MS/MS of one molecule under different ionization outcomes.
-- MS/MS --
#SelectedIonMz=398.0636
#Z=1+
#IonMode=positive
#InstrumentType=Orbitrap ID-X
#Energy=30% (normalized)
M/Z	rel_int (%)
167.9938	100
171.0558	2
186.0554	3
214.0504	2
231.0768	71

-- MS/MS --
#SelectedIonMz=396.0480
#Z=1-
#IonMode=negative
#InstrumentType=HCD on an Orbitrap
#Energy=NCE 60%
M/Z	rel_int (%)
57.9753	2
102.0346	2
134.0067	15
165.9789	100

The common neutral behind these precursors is 397.0563 from 398.0636 as [M+H]+; 397.0553 from 396.0480 as [M-H]-.
Formula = C19H15N3O3S2
Fragments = from the [M+H]+ precursor, 231.0768 C12H11N2O3+, 186.0554 C11H8NO2+, 167.9938 C7H6NS2+
Class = Phenylpropanoids and polyketides > Cinnamic acids and derivatives > Hydroxycinnamic acids and derivatives
Smiles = COc1cc(C=C(C#N)C(N)=O)cc(CSc2nc3ccccc3s2)c1O
Name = Tyrphostin AG 825
